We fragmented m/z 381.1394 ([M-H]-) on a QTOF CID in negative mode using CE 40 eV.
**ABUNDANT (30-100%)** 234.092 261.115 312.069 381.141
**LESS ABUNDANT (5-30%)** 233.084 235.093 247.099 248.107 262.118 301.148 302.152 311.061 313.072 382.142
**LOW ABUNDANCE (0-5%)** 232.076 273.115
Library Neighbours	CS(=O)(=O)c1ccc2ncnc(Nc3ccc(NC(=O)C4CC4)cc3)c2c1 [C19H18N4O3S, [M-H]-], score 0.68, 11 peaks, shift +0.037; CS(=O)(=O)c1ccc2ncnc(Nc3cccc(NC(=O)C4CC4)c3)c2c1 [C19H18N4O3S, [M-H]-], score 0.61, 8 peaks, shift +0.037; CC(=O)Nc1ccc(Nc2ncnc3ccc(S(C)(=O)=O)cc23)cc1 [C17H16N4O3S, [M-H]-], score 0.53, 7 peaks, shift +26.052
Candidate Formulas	C20H22N4O2S (+0.9 ppm), C11H26Cl2F2N6O2 (+1.2 ppm), C18H21F3N4S (+7.3 ppm); 112 CHNOPSFCl formulas within 10 ppm
Formula	C20H22N4O2S
Precursor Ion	C20H21N4O2S-
Groups	sulfone, aniline nitrogen, benzene ring, pyrimidine
Smiles	CS(=O)(=O)c1ccc2ncnc(Nc3cccc(NC4CCCC4)c3)c2c1
